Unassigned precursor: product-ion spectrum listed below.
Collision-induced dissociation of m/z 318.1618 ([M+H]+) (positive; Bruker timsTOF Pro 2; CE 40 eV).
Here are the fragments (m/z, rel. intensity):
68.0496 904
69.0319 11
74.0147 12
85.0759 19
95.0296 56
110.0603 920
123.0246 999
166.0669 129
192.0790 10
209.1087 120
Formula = C17H20FN3O2
Smiles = N1(Cc2c(C)noc2C)CCN(C(=O)c2cccc(F)c2)CC1
